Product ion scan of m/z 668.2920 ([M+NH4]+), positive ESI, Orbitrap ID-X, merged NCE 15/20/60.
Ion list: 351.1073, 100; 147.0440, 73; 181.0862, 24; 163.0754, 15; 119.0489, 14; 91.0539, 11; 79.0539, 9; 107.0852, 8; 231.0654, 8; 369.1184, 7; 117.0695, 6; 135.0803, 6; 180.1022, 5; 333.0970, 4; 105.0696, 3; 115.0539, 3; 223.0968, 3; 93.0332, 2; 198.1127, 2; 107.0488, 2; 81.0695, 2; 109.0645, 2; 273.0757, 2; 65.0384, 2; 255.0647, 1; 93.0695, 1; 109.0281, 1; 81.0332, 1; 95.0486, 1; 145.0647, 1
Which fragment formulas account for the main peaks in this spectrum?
351.1073 C17H19O8+; 181.0862 C10H13O3+; 163.0754 C10H11O2+; 147.0440 C9H7O2+; 119.0489 C8H7O+; 107.0852 C8H11+; 91.0539 C7H7+; 79.0539 C6H7+
Fragment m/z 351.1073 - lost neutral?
C15H27NO6
MolecularFormula:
C32H42O14
What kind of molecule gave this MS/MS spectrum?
Terpene glycosides
Connectivity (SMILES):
CC(=O)OCC1(O)CCC2C(COC3OC(CO)C(O)C(O)C3OC(=O)C=Cc3ccc(O)cc3)=COC(OC(=O)CC(C)C)C21
